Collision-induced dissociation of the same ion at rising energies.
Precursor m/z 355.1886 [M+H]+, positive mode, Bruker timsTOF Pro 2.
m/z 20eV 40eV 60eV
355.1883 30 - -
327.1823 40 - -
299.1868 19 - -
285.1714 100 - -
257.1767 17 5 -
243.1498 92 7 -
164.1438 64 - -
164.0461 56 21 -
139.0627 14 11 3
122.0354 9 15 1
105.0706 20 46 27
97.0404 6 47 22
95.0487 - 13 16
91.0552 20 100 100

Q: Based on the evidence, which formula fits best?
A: C18H22N6O2
Q: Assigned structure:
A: Cc1nc(Cn2cc(C(=O)NCC(C)(C)Cc3ccccc3)nn2)no1
Q: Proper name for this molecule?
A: N-(2,2-dimethyl-3-phenylpropyl)-1-[(5-methyl-1,2,4-oxadiazol-3-yl)methyl]-1H-1,2,3-triazole-4-carboxamide
